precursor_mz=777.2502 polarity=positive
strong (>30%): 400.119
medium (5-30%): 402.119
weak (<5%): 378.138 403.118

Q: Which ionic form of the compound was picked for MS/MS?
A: [2M+Na]+
Q: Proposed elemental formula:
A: C19H23NO5S
Q: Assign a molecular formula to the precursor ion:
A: C38H46N2NaO10S2+
Q: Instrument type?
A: Bruker timsTOF Pro 2
Q: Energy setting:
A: 40 eV
Q: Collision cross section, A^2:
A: 283.4
